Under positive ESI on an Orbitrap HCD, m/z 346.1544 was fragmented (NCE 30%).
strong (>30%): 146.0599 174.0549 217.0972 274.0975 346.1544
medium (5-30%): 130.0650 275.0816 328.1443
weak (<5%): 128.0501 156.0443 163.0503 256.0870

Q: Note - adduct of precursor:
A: [M+H]+
Q: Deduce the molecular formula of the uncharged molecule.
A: C21H19N3O2
Q: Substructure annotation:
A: amide, benzene ring, pyridine
Q: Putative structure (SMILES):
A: c1ccc(NC(=O)c2ccc3ccccc3n2)c(C2=NC(CC)CO2)c1
